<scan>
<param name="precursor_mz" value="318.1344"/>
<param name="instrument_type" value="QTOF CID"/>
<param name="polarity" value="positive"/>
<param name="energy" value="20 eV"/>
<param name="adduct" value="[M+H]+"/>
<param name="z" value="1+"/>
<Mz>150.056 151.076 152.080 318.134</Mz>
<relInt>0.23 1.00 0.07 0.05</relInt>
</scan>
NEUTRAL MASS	317.1263
FORMULA	C17H19NO5
FRAGMENTS	151.076 C9H11O2+; 150.056 C8H8NO2+
SMILES	COc1cc(C(=O)O)ccc1NC(=O)c1cc(C(C)C)oc1C
